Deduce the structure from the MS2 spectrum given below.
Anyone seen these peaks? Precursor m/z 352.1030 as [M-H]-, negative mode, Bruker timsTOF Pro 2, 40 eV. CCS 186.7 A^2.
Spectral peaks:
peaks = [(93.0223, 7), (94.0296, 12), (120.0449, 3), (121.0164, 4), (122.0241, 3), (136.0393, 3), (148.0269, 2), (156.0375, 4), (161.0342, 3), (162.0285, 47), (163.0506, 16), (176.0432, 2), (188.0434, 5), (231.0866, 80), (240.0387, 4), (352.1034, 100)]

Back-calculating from [M-H]-, 352.1030 + 1.0073 yields a neutral mass of 353.1103 Da.
Formula: C15H14F3N5O2, +0.9 ppm, RDBE 10 (one of 83 candidates at 10 ppm).
Annotated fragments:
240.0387 C10H5F3N3O-, loss of C5H8N2O
231.0866 C9H10F3N4-, loss of C6H3NO2
188.0434 C7H5F3N3-, loss of C8H8N2O2
163.0506 C8H7N2O2-, loss of C7H6F3N3
162.0285 C5H3F3N3-, loss of C10H10N2O2
161.0342 C6H4F3N2-, loss of C9H9N3O2
156.0375 C6H4F2N3-, loss of C9H9FN2O2
136.0393 C7H6NO2-, loss of C8H7F3N4
94.0296 C5H4NO-, loss of C10H9F3N4O
It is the C15H14F3N5O2 compound drawn as O=C(c1ccc(=O)[nH]c1)N1CCN(c2nccc(C(F)(F)F)n2)CC1.
